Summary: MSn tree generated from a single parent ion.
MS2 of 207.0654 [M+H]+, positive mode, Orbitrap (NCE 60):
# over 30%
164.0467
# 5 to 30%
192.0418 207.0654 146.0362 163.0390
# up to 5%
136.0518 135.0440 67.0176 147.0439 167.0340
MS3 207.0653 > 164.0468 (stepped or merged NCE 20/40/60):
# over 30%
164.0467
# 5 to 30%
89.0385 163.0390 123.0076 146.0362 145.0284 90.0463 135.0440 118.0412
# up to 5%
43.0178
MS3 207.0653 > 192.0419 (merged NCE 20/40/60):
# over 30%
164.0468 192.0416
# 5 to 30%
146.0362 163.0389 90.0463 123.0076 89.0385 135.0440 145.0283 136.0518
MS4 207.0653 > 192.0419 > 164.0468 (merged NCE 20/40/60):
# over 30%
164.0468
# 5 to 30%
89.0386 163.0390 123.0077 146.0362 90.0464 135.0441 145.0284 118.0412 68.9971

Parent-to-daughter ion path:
C11H11O4+ -(C2H3O)-> C9H8O3+
C11H11O4+ -(CH3)-> C10H8O4+ -(CO)-> C9H8O3+
{"formula": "C11H10O4", "class": "Organoheterocyclic compounds / Benzopyrans", "smiles": "COc1cc(O)c2c(=O)cc(C)oc2c1", "name": "Eugenin", "reported_from": "Syzygium aromaticum, Harrisonia perforata, Baeckea frutescens, Syzygium cumini"}
